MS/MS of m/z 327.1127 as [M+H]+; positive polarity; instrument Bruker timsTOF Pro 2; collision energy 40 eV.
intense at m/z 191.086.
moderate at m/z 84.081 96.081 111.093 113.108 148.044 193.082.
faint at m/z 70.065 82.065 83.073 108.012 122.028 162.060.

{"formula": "C13H18N4O4S", "smiles": "O=S(C)(=O)NC1CCCN(Cc2nc(-c3ccco3)no2)C1", "name": "N-(1-{[3-(furan-2-yl)-1,2,4-oxadiazol-5-yl]methyl}piperidin-3-yl)methanesulfonamide"}
